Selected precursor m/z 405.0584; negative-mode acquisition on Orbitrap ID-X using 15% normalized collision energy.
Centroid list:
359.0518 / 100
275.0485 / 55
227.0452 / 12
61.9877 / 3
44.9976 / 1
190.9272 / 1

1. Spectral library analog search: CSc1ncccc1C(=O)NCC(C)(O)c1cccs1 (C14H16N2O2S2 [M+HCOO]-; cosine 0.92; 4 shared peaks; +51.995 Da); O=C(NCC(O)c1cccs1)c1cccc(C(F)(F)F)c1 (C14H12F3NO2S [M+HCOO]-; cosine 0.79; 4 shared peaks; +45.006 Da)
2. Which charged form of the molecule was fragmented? [M+HCOO]-
3. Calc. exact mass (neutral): 360.0602
4. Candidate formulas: C17H16N2O3S2 (-0.1 ppm), C9H17F4O8P (+1.3 ppm), C20H12F4S (+1.7 ppm), C14H14F2N2O5S (+2.9 ppm); 74 CHNOPSFCl formulas within 5 ppm
5. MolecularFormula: C17H16N2O3S2
6. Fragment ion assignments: 359.0518 C17H15N2O3S2-; 275.0485 C13H11N2O3S-; 227.0452 C12H7N2O3-
7. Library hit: N-[2-(furan-3-yl)-2-hydroxy-2-(thiophen-2-yl)ethyl]-2-(methylsulfanyl)pyridine-3-carboxamide
8. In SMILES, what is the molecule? CSc1ncccc1C(=O)NCC(O)(c1ccoc1)c1cccs1
